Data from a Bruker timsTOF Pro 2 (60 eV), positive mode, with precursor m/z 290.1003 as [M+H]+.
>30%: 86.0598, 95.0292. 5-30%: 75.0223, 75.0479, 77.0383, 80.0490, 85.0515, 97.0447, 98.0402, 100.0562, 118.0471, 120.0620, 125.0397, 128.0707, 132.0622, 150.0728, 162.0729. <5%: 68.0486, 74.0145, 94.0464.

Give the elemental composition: C13H14F3NO3
Predicted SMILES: O=C(COc1ccccc1F)N1CCC(O)(C(F)F)C1
